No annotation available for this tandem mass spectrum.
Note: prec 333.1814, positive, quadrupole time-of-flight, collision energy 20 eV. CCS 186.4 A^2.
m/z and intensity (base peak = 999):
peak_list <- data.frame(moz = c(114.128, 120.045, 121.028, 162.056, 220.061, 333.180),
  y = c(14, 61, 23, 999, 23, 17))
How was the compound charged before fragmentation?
[M+H]+
Parent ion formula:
C18H25N2O4+
Top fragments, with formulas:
162.056 C9H8NO2+; 120.045 C7H6NO+
From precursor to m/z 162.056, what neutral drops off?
C9H17NO2
Predicted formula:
C18H24N2O4
Groups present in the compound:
ester, amide, benzene ring, piperidine
Structure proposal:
CCC1CCCCN1C(=O)COC(=O)c1ccc(NC(C)=O)cc1
